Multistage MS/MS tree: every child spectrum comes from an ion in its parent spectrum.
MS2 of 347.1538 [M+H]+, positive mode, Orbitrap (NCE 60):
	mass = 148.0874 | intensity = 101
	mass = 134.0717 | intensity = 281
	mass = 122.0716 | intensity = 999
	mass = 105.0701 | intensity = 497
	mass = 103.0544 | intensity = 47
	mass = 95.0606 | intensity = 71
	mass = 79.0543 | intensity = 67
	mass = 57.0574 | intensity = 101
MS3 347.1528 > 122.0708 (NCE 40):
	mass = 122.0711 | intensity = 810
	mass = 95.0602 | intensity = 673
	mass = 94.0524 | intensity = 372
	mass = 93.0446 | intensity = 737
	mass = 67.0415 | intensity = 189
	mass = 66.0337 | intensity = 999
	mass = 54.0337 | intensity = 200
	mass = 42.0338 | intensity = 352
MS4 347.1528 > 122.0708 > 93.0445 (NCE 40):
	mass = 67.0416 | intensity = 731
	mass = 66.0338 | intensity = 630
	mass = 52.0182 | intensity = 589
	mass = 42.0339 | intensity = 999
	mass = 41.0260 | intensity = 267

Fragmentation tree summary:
C17H23N4O2S+ -(C11H15NO2S)-> C6H8N3+ -(CH3N)-> C5H5N2+
What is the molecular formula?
C17H22N4O2S
Output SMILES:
Cc1ccc(N2CC(N(C)S(=O)(=O)CCc3ccccc3)C2)nn1
